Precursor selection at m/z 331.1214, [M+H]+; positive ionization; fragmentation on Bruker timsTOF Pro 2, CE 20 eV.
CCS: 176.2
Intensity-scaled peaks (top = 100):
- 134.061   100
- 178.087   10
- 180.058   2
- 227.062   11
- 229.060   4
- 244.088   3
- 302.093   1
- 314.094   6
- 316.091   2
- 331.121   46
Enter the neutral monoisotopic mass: 330.1135
Which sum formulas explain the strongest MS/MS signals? 314.094 C18H17ClNO2+, 178.087 C10H12NO2+, 134.061 C8H8NO+
Neutral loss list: H3N (ammonia) to 314.094
Provide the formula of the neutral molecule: C18H19ClN2O2
Q: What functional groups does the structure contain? amide; primary amine; benzene ring; morpholine; aryl chloride
SMILES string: NCc1ccc(C(=O)N2CCOC(c3ccccc3Cl)C2)cc1
